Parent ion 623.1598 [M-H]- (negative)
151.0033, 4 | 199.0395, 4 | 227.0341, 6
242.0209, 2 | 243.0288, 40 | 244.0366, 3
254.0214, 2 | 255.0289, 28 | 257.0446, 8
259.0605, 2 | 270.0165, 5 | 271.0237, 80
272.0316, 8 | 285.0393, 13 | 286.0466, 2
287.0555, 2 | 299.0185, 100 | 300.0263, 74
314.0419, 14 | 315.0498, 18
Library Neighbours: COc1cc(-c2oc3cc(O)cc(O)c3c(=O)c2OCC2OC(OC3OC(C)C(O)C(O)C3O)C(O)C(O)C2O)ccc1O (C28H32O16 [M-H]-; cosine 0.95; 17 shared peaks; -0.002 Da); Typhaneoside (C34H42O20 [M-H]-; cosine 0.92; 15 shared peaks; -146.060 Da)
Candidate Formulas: C30H26ClN10O2P (+0.7 ppm), C37H28F3O4P (-1.0 ppm), C28H32O16 (-3.1 ppm); 532 CHNOPSFCl formulas within 5 ppm
Formula: C28H32O16
Fragments: 315.0498 C16H11O7-; 314.0419 C16H10O7-; 300.0263 C15H8O7-; 299.0185 C15H7O7-; 285.0393 C15H9O6-; 271.0237 C14H7O6-; 257.0446 C14H9O5-; 255.0289 C14H7O5-
Class: Flavonoids / Flavonoid glycosides
Np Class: Shikimates and Phenylpropanoids / Flavonoids
Smiles: COc1cc(-c2oc3cc(O)cc(O)c3c(=O)c2OC2OC(COC3OC(C)C(O)C(O)C3O)C(O)C(O)C2O)ccc1O
Name: Narcissoside
Instrument: Orbitrap ID-X
Collision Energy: NCE 60
